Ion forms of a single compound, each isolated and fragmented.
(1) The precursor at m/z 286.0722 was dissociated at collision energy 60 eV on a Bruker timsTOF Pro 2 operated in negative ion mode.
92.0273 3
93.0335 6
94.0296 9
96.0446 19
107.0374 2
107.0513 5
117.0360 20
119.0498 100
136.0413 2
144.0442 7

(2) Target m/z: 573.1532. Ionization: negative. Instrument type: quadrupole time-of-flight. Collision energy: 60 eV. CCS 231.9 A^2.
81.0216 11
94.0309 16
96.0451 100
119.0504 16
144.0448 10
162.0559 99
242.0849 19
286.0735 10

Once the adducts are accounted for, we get 287.0795 from 286.0722 as [M-H]-; 287.0802 from 573.1532 as [2M-H]-.
Formula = C15H13NO5
Fragments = from the [M-H]- precursor, 119.0498 C8H7O-, 117.0360 C8H5O-, 107.0513 C7H7O-, 96.0446 C5H6NO-, 94.0296 C5H4NO-
Smiles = O=C(O)c1ccc(CNC(=O)C2Cc3ccccc3O2)o1
Name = 5-{[(2,3-dihydro-1-benzofuran-2-yl)formamido]methyl}furan-2-carboxylic acid
